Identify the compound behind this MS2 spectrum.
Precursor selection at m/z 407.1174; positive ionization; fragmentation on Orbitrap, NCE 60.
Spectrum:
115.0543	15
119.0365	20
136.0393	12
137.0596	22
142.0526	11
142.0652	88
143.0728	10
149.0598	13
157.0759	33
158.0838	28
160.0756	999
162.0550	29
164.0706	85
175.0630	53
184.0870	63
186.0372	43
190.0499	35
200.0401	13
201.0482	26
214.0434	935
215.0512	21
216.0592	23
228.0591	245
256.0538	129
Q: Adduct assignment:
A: [M+H]+
Q: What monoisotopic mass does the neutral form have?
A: 406.1100
Q: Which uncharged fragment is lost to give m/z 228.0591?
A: C9H9NO3
Q: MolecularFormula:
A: C21H18N4O3S
Q: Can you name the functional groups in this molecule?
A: amide; thioether; benzene ring; pyridine
Q: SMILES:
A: Cc1cc2nnc(SCC(=O)Nc3ccc4c(c3)OCCO4)n2c2ccccc12
